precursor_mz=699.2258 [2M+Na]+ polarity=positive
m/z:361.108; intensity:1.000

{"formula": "C18H15FN4O2", "instrument": "Bruker timsTOF Pro 2", "collision_energy": "20 eV", "ccs": "244.7"}
